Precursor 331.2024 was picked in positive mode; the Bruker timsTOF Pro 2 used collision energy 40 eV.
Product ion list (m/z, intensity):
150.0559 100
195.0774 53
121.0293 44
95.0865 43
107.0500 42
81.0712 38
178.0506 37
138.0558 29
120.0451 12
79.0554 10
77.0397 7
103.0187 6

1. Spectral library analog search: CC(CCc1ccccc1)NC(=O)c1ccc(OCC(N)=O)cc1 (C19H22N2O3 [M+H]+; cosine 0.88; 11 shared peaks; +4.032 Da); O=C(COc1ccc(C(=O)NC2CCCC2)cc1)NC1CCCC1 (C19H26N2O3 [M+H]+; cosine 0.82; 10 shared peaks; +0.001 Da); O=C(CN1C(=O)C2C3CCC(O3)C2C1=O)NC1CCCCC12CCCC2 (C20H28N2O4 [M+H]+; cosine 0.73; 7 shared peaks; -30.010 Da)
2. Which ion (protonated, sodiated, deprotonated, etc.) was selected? [M+H]+
3. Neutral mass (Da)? 330.1943
4. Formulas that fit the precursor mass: C19H26N2O3 (+2.4 ppm), C15H30F3O2P (+4.8 ppm), C14H26F4N2O2 (+6.3 ppm), C16H27F5O (-9.3 ppm); 26 CHNOPSFCl formulas within 10 ppm
5. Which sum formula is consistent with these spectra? C19H26N2O3
6. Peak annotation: 195.0774 C9H11N2O3+, 150.0559 C8H8NO2+, 121.0293 C7H5O2+
7. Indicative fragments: 77.0397 = phenyl
8. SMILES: NC(=O)COc1ccc(C(=O)NC2CCC3CCCCC3C2)cc1
9. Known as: 4-(carbamoylmethoxy)-N-(decahydronaphthalen-2-yl)benzamide
